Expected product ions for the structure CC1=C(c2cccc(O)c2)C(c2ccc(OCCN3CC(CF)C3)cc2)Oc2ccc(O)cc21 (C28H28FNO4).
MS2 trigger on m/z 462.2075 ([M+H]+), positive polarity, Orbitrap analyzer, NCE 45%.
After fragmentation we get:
56.0492=22 C3H6N+
73.0444=5 C4H6F+
89.0631=4 C4H8FN+
102.0710=3 C5H9FN+
116.0866=100 C6H11FN+
253.0861=14 C16H13O3+
